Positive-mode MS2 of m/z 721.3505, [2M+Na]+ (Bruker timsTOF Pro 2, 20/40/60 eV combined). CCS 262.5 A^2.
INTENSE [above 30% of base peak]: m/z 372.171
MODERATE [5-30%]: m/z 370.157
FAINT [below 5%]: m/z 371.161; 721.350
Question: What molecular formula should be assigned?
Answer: C18H24FN3O3
